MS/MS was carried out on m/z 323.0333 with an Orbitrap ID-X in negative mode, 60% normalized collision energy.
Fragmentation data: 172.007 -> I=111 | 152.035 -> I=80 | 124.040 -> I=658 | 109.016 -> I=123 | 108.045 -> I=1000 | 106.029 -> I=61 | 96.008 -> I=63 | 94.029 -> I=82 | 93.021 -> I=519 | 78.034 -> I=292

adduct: [M-H]-
formula: C13H12N2O6S
groups: carboxylic acid; phenol; methoxy; aniline nitrogen; sulfonamide; benzene ring; pyridine
smiles: COc1cncc(S(=O)(=O)Nc2ccc(C(=O)O)cc2O)c1
